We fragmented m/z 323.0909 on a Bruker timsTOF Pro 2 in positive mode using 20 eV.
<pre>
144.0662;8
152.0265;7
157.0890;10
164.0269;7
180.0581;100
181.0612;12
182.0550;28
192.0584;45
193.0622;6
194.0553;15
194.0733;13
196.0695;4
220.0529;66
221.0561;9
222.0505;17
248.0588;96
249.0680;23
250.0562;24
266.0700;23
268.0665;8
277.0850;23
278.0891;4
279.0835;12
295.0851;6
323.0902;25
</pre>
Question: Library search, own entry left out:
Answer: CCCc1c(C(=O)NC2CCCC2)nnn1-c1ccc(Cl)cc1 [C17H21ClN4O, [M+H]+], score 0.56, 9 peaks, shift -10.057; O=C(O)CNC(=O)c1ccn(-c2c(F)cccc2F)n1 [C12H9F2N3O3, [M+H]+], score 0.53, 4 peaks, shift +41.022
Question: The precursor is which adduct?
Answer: [M+H]+
Question: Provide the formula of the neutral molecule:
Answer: C14H15ClN4O3
Question: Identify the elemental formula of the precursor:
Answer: C14H16ClN4O3+
Question: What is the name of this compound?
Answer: 2-{[1-(3-chlorophenyl)-5-propyl-1H-1,2,3-triazol-4-yl]formamido}acetic acid
Question: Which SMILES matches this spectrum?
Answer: CCCc1c(C(=O)NCC(=O)O)nnn1-c1cccc(Cl)c1
